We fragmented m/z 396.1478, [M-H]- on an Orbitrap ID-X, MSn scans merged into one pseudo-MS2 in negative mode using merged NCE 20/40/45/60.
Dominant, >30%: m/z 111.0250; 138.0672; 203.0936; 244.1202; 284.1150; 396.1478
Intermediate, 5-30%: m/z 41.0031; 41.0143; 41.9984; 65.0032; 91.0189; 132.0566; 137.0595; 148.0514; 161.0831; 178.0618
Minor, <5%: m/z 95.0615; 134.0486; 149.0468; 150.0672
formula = C20H20FN5O3
smiles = Cc1[nH]c(-n2nc(C3CC3)cc2NC(=O)COc2ccccc2F)nc(=O)c1C
